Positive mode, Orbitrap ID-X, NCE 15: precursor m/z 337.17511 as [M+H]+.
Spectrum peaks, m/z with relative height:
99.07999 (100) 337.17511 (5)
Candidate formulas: C11H25N6O4P (+1.0 ppm), C15H26F2N2O2S (-1.4 ppm), C17H24N2O5 (-2.0 ppm), C13H20F4N6 (-2.2 ppm), C17H30ClFOS (-3.4 ppm); 17 CHNOPSFCl formulas within 5 ppm. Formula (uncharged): C17H24N2O5. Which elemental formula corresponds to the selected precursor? C17H25N2O5+. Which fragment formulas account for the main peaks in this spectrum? 99.07999 C6H11O+. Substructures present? ester, amide, methoxy, pyridine. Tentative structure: COC(=O)CCCNC(=O)c1ccc(OCC2CCOCC2)nc1.
